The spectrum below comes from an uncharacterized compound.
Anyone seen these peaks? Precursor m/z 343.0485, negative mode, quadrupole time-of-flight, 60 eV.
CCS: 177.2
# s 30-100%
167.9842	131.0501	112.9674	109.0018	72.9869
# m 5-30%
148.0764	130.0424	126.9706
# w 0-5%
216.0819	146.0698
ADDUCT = [M-H]-
FORMULA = C13H11F3N4O2S
NAME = 3-(4-hydroxy-2,3-dihydro-1H-inden-1-yl)-1-[5-(trifluoromethyl)-1,3,4-thiadiazol-2-yl]urea
SMILES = O=C(Nc1nnc(C(F)(F)F)s1)NC1CCc2c(O)cccc21
